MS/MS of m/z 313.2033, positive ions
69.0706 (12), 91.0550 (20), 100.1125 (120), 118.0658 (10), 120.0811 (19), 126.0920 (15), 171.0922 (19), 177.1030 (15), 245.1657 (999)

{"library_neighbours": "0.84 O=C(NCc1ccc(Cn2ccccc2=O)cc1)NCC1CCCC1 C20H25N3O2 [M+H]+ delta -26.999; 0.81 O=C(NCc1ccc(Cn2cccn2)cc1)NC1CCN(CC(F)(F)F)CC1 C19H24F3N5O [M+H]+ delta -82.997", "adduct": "[M+H]+", "neutral_mass": "312.1950", "formula": "C18H24N4O", "fragments": "245.1657 C15H21N2O+, 100.1125 C6H14N+", "groups": "urea, benzene ring, pyrazole", "smiles": "CN(CC1CCC1)C(=O)NCc1ccc(Cn2cccn2)cc1", "instrument": "Bruker timsTOF Pro 2", "collision_energy": "stepped 20/40/60 eV"}
